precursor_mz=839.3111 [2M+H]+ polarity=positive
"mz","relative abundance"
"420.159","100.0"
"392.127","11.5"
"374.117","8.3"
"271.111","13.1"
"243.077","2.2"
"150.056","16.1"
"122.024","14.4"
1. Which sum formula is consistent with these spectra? C20H25N3O5S
2. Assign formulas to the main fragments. 392.127 C18H22N3O5S+, 150.056 C8H8NO2+, 122.024 C6H4NO2+
3. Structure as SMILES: CCOc1ncccc1C(=O)Nc1ccc(OC)c(S(=O)(=O)N2CCCCC2)c1
4. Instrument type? Bruker timsTOF Pro 2
5. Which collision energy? 20/40/60 eV combined
6. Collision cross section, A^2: 278.2
